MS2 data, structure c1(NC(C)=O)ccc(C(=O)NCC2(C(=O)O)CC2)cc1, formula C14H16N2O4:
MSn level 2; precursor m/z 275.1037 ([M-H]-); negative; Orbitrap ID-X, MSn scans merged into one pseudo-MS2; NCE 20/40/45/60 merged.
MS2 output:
41.998,34 | 92.051,100 | 134.061,32 | 177.067,6 | 275.104,38
